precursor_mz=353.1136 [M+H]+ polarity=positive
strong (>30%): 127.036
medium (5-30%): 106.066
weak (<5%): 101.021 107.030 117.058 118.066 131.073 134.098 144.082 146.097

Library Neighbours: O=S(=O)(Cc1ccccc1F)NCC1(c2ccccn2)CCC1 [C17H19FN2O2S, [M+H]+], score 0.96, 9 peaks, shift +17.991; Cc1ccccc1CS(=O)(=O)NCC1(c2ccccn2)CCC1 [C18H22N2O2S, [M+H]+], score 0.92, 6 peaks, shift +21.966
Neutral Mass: 352.1057
Formula: C17H18F2N2O2S
Fragments: 127.036 C7H5F2+
Smiles: O=S(=O)(Cc1ccc(F)cc1F)NCC1(c2ccccn2)CCC1
Instrument: Bruker timsTOF Pro 2
Collision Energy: 40 eV
Ccs: 174.9
